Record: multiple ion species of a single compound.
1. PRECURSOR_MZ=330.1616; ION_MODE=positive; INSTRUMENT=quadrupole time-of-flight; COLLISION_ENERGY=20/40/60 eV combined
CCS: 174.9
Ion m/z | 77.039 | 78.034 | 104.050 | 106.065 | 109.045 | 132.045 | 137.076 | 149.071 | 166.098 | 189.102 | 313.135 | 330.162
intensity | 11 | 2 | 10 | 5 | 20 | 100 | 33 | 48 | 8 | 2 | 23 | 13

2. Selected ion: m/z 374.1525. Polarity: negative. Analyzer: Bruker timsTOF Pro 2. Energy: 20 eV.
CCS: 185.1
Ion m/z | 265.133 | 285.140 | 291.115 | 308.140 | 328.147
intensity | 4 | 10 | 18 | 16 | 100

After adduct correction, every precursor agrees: 329.1543 from 330.1616 as [M+H]+, 329.1543 from 374.1525 as [M+HCOO]-.
Determine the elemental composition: C18H20FN3O2
Interpreted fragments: from the [M+HCOO]- precursor, 328.147 C18H19FN3O2-; 308.140 C18H18N3O2-; 285.140 C17H18FN2O-; 265.133 C17H17N2O-
Identify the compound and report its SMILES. c1cc(CNC(=O)C(C)(C)c2ccccc2F)cc(NC(N)=O)c1
